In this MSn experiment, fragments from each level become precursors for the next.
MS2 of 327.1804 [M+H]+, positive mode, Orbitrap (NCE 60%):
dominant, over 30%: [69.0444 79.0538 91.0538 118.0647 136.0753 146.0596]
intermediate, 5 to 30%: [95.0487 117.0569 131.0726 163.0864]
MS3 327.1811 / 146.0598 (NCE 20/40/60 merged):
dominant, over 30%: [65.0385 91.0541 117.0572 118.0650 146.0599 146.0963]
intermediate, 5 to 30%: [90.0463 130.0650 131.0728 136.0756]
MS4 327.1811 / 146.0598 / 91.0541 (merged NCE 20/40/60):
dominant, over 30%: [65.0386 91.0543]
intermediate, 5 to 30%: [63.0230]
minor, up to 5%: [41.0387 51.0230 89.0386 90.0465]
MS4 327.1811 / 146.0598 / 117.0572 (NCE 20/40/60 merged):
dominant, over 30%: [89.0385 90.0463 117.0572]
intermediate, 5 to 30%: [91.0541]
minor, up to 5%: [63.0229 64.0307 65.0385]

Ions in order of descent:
C18H23N4O2+, minus C9H15N3O gives C9H8NO+, minus C2HNO gives C7H7+
C18H23N4O2+, minus C9H15N3O gives C9H8NO+, minus CHO gives C8H7N+
Elemental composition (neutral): C18H22N4O2. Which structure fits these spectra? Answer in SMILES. O=C(NC1CC(Cn2cccn2)CC1O)c1ccnc2c1CCC2.
